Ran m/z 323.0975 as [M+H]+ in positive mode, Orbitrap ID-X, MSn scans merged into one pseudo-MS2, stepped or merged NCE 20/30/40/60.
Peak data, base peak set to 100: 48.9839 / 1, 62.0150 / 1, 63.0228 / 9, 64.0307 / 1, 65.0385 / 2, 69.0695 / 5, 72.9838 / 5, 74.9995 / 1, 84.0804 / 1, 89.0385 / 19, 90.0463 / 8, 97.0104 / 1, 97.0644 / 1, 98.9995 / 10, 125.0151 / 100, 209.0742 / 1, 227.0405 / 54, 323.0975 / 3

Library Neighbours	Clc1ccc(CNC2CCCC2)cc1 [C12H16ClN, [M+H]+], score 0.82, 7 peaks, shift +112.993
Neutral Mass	322.0907
Candidate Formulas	C15H19N2O2PS (-0.8 ppm), C16H19ClN2OS (-1.4 ppm), C13H14N4O6 (-3.4 ppm), C11H13F3N4O4 (+4.1 ppm); 36 CHNOPSFCl formulas within 5 ppm
Formula	C16H19ClN2OS
Precursor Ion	C16H20ClN2OS+
Fragments	227.0405 C10H12ClN2S+, 125.0151 C7H6Cl+, 89.0385 C7H5+
Diagnostic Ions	125.0151 = chlorobenzyl
Smiles	O=C(C1CCCC1)N1CCN=C1SCc1ccc(Cl)cc1
